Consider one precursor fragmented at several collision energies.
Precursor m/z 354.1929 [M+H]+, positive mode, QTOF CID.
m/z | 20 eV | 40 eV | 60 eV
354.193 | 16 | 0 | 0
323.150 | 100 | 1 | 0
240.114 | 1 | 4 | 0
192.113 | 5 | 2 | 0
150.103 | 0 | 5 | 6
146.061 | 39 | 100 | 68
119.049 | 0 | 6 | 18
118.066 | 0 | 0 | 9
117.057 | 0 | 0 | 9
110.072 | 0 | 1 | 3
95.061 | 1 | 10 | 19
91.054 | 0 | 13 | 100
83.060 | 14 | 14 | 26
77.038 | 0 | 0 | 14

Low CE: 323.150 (C18H19N4O2+) most intense. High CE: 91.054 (C7H7+) most intense.
Fragments: 323.150 C18H19N4O2+, 146.061 C9H8NO+, 119.049 C8H7O+, 95.061 C5H7N2+, 91.054 C7H7+, 83.060 C4H7N2+, 77.038 C6H5+
Formula: C19H23N5O2
Smiles: COc1ccc(CNC2CCC(=O)N(C)C2c2nccn2C)cc1C#N
